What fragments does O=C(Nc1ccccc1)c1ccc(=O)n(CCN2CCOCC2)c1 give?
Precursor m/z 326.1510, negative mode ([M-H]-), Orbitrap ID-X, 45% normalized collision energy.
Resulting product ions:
No.;m/e;RelativeIntensity;annotation
1;41.998;12;CNO-
2;84.045;11;C4H6NO-
3;94.029;100;C5H4NO-
4;96.045;16;C5H6NO-
5;120.045;22;C7H6NO-
6;207.113;13;C11H15N2O2-
7;213.066;41;C12H9N2O2-
8;326.150;20;C18H20N3O3-
